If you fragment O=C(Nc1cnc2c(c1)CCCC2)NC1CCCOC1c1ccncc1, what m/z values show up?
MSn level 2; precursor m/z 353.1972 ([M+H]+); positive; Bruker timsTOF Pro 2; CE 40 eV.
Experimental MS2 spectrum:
# LARGE (30-100%)
134.0607 [C8H8NO+], 162.0921 [C10H12NO+]
# MEDIUM (5-30%)
175.0872 [C10H11N2O+], 192.1136 [C10H14N3O+]
# SMALL (0-5%)
106.0661 [C7H8N+]
